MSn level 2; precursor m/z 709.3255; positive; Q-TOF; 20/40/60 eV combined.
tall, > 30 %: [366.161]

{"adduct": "[2M+Na]+", "formula": "C19H22FN3O2"}
